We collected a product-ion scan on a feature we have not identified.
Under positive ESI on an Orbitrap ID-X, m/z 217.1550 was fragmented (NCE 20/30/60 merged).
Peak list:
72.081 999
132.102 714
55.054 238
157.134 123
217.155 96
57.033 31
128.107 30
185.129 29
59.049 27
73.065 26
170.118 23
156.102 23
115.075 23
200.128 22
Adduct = [M+H]+
Neutral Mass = 216.1474
Precursor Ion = C10H21N2O3+
Fragments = 157.134 C8H17N2O+, 132.102 C6H14NO2+, 72.081 C4H10N+, 57.033 C3H5O+, 55.054 C4H7+
Diagnostic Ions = 72.081 = valine immonium
Formula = C10H20N2O3
Rdbe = 2
Groups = ester, amide, methoxy, primary amine
Smiles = COC(=O)C(NC(=O)C(C)CN)C(C)C
